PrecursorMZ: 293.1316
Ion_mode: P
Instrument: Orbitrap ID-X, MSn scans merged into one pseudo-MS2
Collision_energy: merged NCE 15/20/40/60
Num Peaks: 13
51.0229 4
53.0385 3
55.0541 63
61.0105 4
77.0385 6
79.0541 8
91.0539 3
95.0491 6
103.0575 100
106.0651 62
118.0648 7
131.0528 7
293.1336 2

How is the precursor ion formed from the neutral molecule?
[M+H]+
Proposed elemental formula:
C15H20N2O2S
Motif-indicating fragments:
91.0539 = benzyl/tropylium, 77.0385 = phenyl
SMILES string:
CSCC(C)(C)C(=O)N1CC(=O)Nc2ccccc2C1
